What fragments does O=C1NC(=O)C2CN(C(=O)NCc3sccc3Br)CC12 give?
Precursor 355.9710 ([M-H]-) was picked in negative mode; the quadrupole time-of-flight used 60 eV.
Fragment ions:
139.051 100
97.016 56
110.026 35
96.005 18
96.011 11
78.920 11
94.029 10
160.906 6
Ion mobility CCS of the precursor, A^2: 245.6
